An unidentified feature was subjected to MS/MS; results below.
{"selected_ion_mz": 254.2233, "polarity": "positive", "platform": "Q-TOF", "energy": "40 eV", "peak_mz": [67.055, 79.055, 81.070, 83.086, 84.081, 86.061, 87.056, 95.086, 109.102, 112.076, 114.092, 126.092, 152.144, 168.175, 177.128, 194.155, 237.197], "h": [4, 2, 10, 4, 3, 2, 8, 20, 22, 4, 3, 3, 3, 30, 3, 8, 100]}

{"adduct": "[M+H]+", "neutral_losses": "H3N (ammonia) to 237.197", "formula": "C14H27N3O", "smiles": "NCCNC(=O)N1CCCC2(CCCCC2)CC1"}
